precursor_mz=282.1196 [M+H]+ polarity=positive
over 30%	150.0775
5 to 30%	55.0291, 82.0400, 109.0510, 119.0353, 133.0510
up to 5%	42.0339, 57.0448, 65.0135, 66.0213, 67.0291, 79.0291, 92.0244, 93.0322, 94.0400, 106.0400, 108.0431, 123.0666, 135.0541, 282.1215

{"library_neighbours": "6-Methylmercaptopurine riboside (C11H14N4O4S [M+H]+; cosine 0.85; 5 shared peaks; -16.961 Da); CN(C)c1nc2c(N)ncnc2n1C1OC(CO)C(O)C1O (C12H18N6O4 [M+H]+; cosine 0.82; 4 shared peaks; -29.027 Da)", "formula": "C11H15N5O4", "precursor_ion": "C11H16N5O4+", "fragments": "150.0775 C6H8N5+; 133.0510 C6H5N4+; 119.0353 C5H3N4+", "rdbe": "7", "class": "Nucleosides, nucleotides, and analogues > Purine nucleosides", "smiles": "Cn1cnc2c(ncn2C2OC(CO)C(O)C2O)c1=N", "name": "1-Methyladenosine", "reported_from": "Phaseolus vulgaris, Homo sapiens", "instrument": "Orbitrap ID-X, MSn scans merged into one pseudo-MS2", "collision_energy": "merged NCE 20/30/40/60"}
